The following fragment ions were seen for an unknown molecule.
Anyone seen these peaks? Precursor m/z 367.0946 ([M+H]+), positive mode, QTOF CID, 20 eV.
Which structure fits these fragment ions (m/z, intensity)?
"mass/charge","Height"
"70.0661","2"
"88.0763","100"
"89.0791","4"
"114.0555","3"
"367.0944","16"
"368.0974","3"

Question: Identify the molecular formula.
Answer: C14H17F3N2O4S
Question: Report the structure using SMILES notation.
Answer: CS(=O)(=O)c1cc(CNC(=O)N2CCOCC2)cc(C(F)(F)F)c1
